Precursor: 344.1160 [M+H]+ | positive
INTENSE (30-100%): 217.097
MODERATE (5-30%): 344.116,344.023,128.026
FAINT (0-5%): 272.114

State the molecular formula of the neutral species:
C18H18ClN3O2
Can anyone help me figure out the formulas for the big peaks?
217.097 C12H13N2O2+, 128.026 C6H7ClN+
Assign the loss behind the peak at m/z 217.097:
C6H6ClN
MS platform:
Orbitrap ID-X
CE:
NCE 20
